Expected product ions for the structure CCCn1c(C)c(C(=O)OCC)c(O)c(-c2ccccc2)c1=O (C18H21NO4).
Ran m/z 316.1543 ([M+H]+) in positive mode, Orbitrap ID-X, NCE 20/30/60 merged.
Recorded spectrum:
84.0804, 8
144.0804, 14
155.0486, 10
186.1277, 53
211.0392, 19
242.1182, 8
270.1130, 100
288.1237, 25
316.1533, 52
